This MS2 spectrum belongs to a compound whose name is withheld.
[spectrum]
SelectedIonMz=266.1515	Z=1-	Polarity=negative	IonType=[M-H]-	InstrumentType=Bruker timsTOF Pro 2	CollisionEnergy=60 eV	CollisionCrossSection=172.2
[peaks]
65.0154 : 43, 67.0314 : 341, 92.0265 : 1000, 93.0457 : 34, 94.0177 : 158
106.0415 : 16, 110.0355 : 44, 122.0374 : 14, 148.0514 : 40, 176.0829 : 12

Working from [M-H]-: M = 266.1515 + 1.0073 = 267.1588 Da.
Formula: C13H21N3O3, +1.8 ppm, RDBE 5 (one of 10 candidates at 10 ppm).
Peak-by-peak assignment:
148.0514 C7H6N3O-, loss of C6H14O2
110.0355 C4H4N3O-, loss of C9H16O2
94.0177 C4H2N2O-, loss of C9H18NO2
92.0265 C4H2N3-, loss of C9H18O3
67.0314 C3H3N2-, loss of C10H17NO3
65.0154 C3HN2-, loss of C10H19NO3
Annotated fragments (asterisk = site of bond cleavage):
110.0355 *NC(=O)c1cn[nH]c1
94.0177 *C(=O)c1cn[nH]c1
67.0314 *c1cn[nH]c1
65.0154 *c1cn[nH]c1
Answer: C13H21N3O3, CCOC1CC(O)(CNC(=O)c2cn[nH]c2)C1(C)C
